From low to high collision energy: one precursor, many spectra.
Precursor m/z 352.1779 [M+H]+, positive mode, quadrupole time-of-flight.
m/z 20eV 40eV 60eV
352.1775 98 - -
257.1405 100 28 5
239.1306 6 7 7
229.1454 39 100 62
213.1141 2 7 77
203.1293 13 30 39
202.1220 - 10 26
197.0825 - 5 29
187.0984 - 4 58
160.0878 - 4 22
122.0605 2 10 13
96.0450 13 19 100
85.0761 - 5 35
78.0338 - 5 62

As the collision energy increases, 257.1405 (C14H17N4O+) gives way to 96.0450 (C5H6NO+) as the dominant ion.
Q: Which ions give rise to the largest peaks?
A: 257.1405 C14H17N4O+; 229.1454 C13H17N4+; 213.1141 C12H13N4+; 203.1293 C11H15N4+; 197.0825 C11H9N4+; 187.0984 C10H11N4+; 122.0605 C7H8NO+; 96.0450 C5H6NO+
Q: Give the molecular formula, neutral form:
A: C19H21N5O2
Q: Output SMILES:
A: CC(Oc1cccnc1)C(=O)Nc1ccccc1-c1nc(C(C)C)n[nH]1
Q: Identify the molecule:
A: N-{2-[3-(propan-2-yl)-1H-1,2,4-triazol-5-yl]phenyl}-2-(pyridin-3-yloxy)propanamide
